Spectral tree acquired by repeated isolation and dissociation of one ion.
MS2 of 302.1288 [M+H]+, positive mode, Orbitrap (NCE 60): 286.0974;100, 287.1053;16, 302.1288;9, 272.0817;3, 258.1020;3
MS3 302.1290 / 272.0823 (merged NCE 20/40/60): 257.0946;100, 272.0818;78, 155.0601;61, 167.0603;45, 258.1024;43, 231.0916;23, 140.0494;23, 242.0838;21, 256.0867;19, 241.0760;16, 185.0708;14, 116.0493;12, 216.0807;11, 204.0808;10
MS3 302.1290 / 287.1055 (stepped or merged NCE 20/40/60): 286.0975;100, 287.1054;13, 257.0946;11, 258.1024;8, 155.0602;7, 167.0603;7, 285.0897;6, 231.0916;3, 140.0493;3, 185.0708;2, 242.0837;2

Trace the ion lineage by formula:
C19H16N3O+, minus C2H6 gives C17H10N3O+
C19H16N3O+, minus CH3 gives C18H13N3O+
1. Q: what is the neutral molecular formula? C19H15N3O
2. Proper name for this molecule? Dehydroevodiamine
3. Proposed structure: CN1C2=C3N=c4ccccc4=C3CCN2C(=O)c2ccccc21
4. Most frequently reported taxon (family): Rutaceae
